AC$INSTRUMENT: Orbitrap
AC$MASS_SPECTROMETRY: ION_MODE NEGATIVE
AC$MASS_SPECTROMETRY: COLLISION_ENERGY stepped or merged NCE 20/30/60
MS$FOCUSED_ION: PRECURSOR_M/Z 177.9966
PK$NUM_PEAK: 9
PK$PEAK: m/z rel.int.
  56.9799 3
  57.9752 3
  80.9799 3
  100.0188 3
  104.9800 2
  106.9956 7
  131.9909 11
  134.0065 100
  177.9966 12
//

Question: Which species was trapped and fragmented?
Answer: [M-H]-
Question: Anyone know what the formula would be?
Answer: C8H5NO2S
Question: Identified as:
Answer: Benzo[d]isothiazole-6-carboxylic acid
Question: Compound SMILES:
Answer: c1cc2cnsc2cc1C(=O)O
